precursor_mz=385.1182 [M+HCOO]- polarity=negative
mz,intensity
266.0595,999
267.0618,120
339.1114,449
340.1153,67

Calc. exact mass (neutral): 340.1190. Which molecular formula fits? C16H21ClN2O4. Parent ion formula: C17H22ClN2O6-. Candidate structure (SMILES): CNC(=O)CC1(O)CCCN(C(=O)c2cc(Cl)cc(OC)c2)C1. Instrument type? Bruker timsTOF Pro 2. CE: 20 eV. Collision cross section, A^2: 183.8.
